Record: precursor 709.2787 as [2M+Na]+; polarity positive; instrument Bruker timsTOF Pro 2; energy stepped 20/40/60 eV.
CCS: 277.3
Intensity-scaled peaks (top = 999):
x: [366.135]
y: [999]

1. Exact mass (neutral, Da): 343.1445
2. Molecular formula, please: C17H18FN5O2
